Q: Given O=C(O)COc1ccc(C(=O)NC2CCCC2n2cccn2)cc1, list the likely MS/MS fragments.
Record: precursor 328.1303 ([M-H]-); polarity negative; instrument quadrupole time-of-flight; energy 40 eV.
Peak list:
**high, 30-100%** 93.035 [C6H5O-] / 202.087 [C12H12NO2-] / 270.125 [C15H16N3O2-]
**low, 0-5%** 135.032 [C7H5NO2-]
